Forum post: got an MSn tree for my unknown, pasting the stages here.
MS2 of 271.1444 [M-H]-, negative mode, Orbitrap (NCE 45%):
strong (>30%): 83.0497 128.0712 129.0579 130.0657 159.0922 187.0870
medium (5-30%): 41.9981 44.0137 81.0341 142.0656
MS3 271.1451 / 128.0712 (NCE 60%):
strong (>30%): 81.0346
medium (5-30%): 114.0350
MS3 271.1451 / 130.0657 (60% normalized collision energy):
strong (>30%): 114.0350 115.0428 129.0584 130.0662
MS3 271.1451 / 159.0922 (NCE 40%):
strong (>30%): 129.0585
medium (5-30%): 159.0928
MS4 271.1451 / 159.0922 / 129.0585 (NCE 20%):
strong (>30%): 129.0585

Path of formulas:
C16H19N2O2-, minus C10H9N gives C6H10NO2-
C16H19N2O2-, minus C7H11NO2 gives C9H8N-
C16H19N2O2-, minus C6H8O2 gives C10H11N2-, minus CH4N gives C9H7N-
MolecularFormula:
C16H20N2O2
Connectivity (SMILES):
O=C(NCCc1ccc2[nH]ccc2c1)C1(O)CCCC1
